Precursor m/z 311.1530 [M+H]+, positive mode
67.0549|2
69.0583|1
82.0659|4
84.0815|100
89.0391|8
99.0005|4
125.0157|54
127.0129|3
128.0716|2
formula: C16H23ClN2O2
smiles: CC(C)OC1CCCN(C(=O)NCc2ccccc2Cl)C1
name: N-[(2-chlorophenyl)methyl]-3-(propan-2-yloxy)piperidine-1-carboxamide
instrument: Bruker timsTOF Pro 2
collision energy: 60 eV
ccs: 168.7
